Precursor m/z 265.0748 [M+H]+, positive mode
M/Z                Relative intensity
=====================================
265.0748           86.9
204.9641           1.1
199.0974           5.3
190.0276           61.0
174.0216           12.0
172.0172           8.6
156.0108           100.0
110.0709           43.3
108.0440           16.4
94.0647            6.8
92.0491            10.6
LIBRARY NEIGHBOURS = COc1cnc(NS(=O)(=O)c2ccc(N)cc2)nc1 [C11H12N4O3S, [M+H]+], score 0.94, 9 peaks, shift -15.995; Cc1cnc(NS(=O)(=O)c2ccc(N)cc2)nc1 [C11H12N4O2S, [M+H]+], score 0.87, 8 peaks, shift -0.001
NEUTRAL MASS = 264.0681
CANDIDATE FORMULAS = C11H12N4O2S (-2.2 ppm), C6H12F4N4OS (+2.8 ppm), C11H9F5N2 (-4.0 ppm); 18 CHNOPSFCl formulas within 5 ppm
FORMULA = C11H12N4O2S
CLASS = Benzene and substituted derivatives / Benzenesulfonamides
SMILES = Cc1ccnc(NS(=O)(=O)c2ccc(N)cc2)n1
NAME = sulfamerazine
INSTRUMENT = Orbitrap ID-X
COLLISION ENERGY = NCE 20
